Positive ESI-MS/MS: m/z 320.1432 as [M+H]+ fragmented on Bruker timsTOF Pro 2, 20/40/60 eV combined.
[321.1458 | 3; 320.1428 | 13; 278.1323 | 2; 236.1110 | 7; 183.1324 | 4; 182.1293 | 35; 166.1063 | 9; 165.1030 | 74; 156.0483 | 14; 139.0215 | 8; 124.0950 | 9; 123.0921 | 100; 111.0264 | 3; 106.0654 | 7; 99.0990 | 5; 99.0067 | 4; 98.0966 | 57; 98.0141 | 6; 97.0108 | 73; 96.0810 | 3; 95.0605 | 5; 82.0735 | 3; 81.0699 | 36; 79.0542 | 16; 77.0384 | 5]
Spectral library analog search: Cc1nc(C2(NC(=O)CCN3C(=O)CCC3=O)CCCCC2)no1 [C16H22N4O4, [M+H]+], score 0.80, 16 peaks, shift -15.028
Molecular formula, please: C16H21N3O2S
Identify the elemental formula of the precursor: C16H22N3O2S+
Assigned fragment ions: 165.1030 C9H13N2O+, 123.0921 C7H11N2+, 98.0966 C6H12N+, 97.0108 C5H5S+, 81.0699 C6H9+
Assigned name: N-[1-(5-methyl-1,2,4-oxadiazol-3-yl)cyclohexyl]-3-(thiophen-2-yl)propanamide
Suggested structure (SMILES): Cc1nc(C2(NC(=O)CCc3cccs3)CCCCC2)no1
